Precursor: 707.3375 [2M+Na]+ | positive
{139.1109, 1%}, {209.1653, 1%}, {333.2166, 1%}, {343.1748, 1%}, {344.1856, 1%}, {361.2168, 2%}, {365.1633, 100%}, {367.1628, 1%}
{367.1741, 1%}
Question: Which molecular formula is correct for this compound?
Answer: C20H23FN2O2
Question: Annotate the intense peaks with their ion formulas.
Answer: 365.1633 C20H23FN2NaO2+
Question: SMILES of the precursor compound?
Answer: CN(C)c1cccc(C(=O)NC2(c3cccc(F)c3)CCOCC2)c1
Question: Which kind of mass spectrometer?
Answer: Bruker timsTOF Pro 2
Question: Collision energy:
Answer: 20/40/60 eV combined
Question: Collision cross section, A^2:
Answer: 262.9
